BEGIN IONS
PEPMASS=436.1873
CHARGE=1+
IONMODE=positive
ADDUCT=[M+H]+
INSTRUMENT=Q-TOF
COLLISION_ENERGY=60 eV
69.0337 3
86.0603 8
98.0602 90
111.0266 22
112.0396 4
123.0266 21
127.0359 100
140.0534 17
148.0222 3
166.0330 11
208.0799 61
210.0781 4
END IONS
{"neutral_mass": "435.1792", "candidate_formulas": "C22H27F2N3O2S (+1.9 ppm), C15H32Cl2FN5O4 (-3.5 ppm), C15H31ClFN3O8 (+3.8 ppm); 162 CHNOPSFCl formulas within 10 ppm", "formula": "C22H27F2N3O2S", "smiles": "CCCC(NC(=O)NCCCC(=O)N1CCc2sccc2C1)c1ccc(F)cc1F"}
